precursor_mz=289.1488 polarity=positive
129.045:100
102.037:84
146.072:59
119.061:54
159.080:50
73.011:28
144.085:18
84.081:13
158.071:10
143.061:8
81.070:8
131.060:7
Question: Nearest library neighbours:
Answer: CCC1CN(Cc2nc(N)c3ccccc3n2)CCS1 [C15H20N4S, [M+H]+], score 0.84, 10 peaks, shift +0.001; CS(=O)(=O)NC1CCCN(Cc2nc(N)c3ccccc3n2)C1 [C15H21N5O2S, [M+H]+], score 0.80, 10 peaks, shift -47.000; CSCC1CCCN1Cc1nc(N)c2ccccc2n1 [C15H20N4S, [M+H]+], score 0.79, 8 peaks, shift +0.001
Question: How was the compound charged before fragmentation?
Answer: [M+H]+
Question: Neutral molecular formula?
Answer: C15H20N4S
Question: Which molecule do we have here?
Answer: 2-[(2,6-dimethylthiomorpholin-4-yl)methyl]quinazolin-4-amine
Question: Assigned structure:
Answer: CC1CN(Cc2nc(N)c3ccccc3n2)CC(C)S1
Question: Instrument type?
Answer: Bruker timsTOF Pro 2
Question: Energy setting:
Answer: 60 eV
Question: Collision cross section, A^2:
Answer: 167.1
